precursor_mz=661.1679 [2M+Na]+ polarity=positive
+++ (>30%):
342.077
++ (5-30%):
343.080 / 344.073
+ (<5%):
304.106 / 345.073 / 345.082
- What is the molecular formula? C16H15ClFN3O
- MS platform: Bruker timsTOF Pro 2
- CE: 60 eV
- Collision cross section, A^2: 251.3
